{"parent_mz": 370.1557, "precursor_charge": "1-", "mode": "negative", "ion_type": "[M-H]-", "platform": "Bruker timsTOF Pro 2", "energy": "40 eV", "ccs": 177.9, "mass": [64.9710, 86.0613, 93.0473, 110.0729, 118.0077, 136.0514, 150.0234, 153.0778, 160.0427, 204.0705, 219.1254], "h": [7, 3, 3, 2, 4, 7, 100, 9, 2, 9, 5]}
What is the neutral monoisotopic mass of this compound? 371.1627
Base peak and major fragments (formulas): 204.0705 C8H14NO3S-, 153.0778 C6H9N4O-, 150.0234 C4H8NO3S-
Fragment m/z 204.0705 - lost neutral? C7H10N4O
Formula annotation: C15H25N5O4S
What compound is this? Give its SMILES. O=C(NCCc1cn[nH]c1)N1CCCC(S(=O)(=O)N2CCOCC2)C1
